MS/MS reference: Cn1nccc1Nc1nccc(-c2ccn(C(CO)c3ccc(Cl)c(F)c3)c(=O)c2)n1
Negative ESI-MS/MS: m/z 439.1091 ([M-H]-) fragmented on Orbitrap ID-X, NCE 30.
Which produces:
strong (>30%): 421.097 [C21H15ClFN6O-] 439.108 [C21H17ClFN6O2-]
medium (5-30%): 379.087 [C19H13ClFN6-] 409.098 [C20H15ClFN6O-]
weak (<5%): 266.097 366.092 393.103 [C20H15ClFN6-]
